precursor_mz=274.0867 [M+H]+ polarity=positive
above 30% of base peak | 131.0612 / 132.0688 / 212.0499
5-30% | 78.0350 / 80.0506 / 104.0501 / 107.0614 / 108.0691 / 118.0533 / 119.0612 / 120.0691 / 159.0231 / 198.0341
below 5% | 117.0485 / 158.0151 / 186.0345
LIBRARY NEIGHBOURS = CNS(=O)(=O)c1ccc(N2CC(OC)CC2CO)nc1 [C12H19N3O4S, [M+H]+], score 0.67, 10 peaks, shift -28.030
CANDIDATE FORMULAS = C10H13ClFN5O (+0.6 ppm), C7H14ClF2N5O2 (-3.6 ppm), C10H15N3O4S (+4.0 ppm); 32 CHNOPSFCl formulas within 10 ppm
FORMULA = C10H15N3O4S
FRAGMENTS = 212.0499 C8H10N3O2S+, 132.0688 C8H8N2+, 131.0612 C8H7N2+, 120.0691 C7H8N2+, 118.0533 C7H6N2+
SMILES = S(N)(=O)(=O)c1ccc(N(C)C2COCC2O)nc1
INSTRUMENT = Bruker timsTOF Pro 2
COLLISION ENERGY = 60 eV
